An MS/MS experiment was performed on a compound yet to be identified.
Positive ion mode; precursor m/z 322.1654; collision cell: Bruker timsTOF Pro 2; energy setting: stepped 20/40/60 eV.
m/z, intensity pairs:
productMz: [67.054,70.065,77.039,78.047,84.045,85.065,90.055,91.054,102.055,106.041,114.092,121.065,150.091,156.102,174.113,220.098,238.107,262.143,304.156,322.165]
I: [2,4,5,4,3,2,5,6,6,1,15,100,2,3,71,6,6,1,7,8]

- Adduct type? [M+H]+
- exact_mass_neutral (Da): 321.1576
- Parent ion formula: C17H24NO5+
- Base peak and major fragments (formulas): 174.113 C8H16NO3+; 121.065 C8H9O+; 114.092 C6H12NO+
- Assignment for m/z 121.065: C8H9O+
- Loss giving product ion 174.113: C9H8O2
- What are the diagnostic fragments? 121.065 = methoxybenzyl; 91.054 = benzyl/tropylium; 77.039 = phenyl
- Which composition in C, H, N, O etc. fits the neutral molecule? C17H23NO5
- Ring/double-bond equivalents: 7
- Substructures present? carboxylic acid, amide, methoxy, benzene ring
- SMILES: COc1ccc(CC(=O)N(CCC(=O)O)C2CCOCC2)cc1
